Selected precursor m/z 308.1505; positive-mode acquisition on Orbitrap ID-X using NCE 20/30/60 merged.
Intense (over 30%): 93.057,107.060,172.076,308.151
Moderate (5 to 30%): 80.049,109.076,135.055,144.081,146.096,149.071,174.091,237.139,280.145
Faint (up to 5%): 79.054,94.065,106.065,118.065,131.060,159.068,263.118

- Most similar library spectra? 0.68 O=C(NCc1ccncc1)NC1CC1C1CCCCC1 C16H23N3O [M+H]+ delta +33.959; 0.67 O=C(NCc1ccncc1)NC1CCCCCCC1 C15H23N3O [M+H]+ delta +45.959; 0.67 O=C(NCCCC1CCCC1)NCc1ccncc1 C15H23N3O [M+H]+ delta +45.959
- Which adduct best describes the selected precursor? [M+H]+
- What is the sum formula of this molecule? C17H17N5O
- Which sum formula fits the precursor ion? C17H18N5O+
- Determine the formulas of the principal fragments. 135.055 C7H7N2O+; 109.076 C6H9N2+; 107.060 C6H7N2+; 94.065 C6H8N+; 93.057 C6H7N+; 80.049 C5H6N+; 79.054 C6H7+
- Structure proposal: CCc1ccc(-n2cc(C(=O)NCc3ccncc3)nn2)cc1
- What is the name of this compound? 1-(4-ethylphenyl)-N-[(pyridin-4-yl)methyl]-1H-1,2,3-triazole-4-carboxamide
